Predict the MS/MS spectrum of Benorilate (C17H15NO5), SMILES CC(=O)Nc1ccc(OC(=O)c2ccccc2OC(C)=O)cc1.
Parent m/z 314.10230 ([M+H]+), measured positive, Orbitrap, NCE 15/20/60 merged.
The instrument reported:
65.03840 4
110.05991 27
111.04404 2
121.02832 100
135.08042 3
152.07060 38
155.04906 2
163.03905 7
272.09197 18
314.10348 2
